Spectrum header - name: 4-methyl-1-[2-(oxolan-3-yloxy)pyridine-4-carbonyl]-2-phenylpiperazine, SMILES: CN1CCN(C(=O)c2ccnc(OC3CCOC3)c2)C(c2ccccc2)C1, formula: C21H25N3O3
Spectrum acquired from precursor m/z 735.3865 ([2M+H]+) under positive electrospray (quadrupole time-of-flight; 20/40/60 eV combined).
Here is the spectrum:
**Strong [>30%]** 368.197 [C21H26N3O3+]
**Medium [5-30%]** 134.096 [C9H12N+] / 165.066 [C8H9N2O2+] / 235.107 [C12H15N2O3+] / 298.156 [C17H20N3O2+]
CCS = 256.7
